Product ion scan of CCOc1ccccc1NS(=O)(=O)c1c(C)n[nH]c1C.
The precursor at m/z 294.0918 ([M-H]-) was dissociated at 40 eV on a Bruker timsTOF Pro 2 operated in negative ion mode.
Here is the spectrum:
- s (over 30%): 94.054 [C5H6N2-], 95.062 [C5H7N2-], 158.016 [C5H6N2O2S-], 159.023 [C5H7N2O2S-]
- m (5 to 30%): 107.037 [C6H5NO-], 110.049, 185.072
